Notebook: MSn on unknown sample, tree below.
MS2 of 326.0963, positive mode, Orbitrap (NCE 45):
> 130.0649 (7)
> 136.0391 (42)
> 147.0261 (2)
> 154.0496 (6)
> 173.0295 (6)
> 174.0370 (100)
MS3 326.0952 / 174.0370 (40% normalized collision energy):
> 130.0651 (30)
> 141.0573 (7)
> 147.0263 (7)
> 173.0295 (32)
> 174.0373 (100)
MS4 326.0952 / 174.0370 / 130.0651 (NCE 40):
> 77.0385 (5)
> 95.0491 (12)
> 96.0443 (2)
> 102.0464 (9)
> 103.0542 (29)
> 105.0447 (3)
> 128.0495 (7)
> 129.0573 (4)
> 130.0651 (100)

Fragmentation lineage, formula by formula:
C17H16N3O2S+, minus C7H8N2O2 gives C10H8NS+, minus CS gives C9H8N+
- Which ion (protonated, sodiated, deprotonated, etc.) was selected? [M+H]+
- Which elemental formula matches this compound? C17H15N3O2S
- Output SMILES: COc1ncccc1C(=O)NCc1cccnc1-c1ccsc1
